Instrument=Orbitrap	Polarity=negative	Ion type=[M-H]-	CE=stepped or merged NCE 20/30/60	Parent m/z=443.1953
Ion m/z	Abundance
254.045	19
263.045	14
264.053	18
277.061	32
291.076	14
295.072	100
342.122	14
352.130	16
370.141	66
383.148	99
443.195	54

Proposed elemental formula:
C22H28N4O6
Q: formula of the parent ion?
C22H27N4O6-
Annotate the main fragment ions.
370.141 C19H20N3O5-, 295.072 C16H11N2O4-, 277.061 C16H9N2O3-
Molecule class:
Benzenoids > Anthracenes > Anthraquinones
Tentative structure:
O=C1c2c(O)ccc(O)c2C(=O)c2c(NCCNCCO)ccc(NCCNCCO)c21
What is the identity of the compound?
mitoxantrone
